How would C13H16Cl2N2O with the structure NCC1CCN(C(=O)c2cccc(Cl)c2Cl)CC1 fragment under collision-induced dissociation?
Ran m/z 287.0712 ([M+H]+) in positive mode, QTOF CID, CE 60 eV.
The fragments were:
144.9611 100
108.9842 83
74.0153 13
CCS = 161.5
